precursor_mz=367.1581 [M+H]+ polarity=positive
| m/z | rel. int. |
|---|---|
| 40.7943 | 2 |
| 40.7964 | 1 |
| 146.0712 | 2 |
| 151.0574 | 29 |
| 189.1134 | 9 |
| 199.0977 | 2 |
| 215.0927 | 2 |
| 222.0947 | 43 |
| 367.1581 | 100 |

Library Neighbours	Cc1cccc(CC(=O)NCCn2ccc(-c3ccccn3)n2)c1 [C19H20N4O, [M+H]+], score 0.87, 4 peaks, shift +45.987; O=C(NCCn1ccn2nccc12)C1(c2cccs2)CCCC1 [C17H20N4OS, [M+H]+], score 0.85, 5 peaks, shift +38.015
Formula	C20H22N4OS
Groups	amide, pyridine, thiophene, pyrazole
Smiles	O=C(NCCn1cc(-c2cccnc2)cn1)C1(c2cccs2)CCCC1
Instrument	Orbitrap ID-X
Collision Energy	20% (normalized)
